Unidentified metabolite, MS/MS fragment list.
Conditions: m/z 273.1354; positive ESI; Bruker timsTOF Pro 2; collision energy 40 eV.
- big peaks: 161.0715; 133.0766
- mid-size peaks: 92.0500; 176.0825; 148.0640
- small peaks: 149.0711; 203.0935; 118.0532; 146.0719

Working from [M+H]+: M = 273.1354 - 1.0073 = 272.1281 Da.
Note: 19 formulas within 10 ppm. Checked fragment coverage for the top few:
C11H17FN4O3 -1.3 ppm, 49%
C14H16N4O2 +2.9 ppm, 100%
C12H21N2O3P -3.1 ppm, 49%
C9H17ClN8 +6.1 ppm, 96%
C6H21ClN8S -6.3 ppm, 51%
The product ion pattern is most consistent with C14H16N4O2 (mass error +2.9 ppm, RDBE 9).
Working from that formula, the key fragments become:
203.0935 C10H11N4O+, loss of C4H6O
161.0715 C9H9N2O+, loss of C5H8N2O
149.0711 C8H9N2O+, loss of C6H8N2O
148.0640 C8H8N2O+, loss of C6H9N2O
133.0766 C8H9N2+, loss of C6H8N2O2
Annotation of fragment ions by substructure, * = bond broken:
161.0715 *Cn1c(=O)n(C)c2ccccc21
149.0711 *n1c(=O)n(C)c2ccccc21
148.0640 *n1c(=O)n(C)c2ccccc21
Final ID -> CCCc1nc(Cn2c(=O)n(C)c3ccccc32)no1 | C14H16N4O2
